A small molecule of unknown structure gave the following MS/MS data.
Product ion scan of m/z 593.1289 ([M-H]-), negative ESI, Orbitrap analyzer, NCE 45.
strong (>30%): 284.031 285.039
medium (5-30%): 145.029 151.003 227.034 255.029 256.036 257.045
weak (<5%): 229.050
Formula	C30H26O13
Smiles	O=C(C=Cc1ccc(O)cc1)OCC1OC(Oc2c(-c3ccc(O)cc3)oc3cc(O)cc(O)c3c2=O)C(O)C(O)C1O
Name	Tiliroside
Reported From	Quercus ilex, Phlomoides spectabilis, Pteridium aquilinum, Platanus orientalis, among others
